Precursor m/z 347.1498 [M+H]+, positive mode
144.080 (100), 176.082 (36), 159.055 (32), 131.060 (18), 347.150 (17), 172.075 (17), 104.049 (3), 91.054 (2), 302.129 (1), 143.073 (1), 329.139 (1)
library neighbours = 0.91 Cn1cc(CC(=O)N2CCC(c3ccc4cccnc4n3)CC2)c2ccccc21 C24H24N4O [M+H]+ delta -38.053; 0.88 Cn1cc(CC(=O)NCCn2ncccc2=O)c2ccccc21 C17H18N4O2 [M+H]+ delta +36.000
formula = C20H18N4O2
rdbe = 14
groups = amide; benzene ring; indole; furan
smiles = Cn1cc(CC(=O)NCc2nccnc2-c2ccco2)c2ccccc21
instrument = Orbitrap ID-X
collision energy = merged NCE 20/30/60
